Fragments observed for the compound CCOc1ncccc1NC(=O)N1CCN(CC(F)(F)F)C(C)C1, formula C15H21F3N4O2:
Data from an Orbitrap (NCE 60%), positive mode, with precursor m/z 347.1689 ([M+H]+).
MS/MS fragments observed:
Low: m/z 42.0337	70.0284	84.0804	106.0459	140.0678	153.0631	167.0788	183.1102
Mid: m/z 58.0649	81.0444	109.0393	126.0522
High: m/z 137.0342
